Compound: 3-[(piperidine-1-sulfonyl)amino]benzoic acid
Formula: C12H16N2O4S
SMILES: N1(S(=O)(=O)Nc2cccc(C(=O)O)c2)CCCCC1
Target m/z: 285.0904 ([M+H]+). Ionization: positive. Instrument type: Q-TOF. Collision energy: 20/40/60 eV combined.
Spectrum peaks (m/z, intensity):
<peaks>
63.983:0.024
80.051:0.222
84.080:1.000
120.045:0.369
136.040:0.285
181.077:0.024
</peaks>
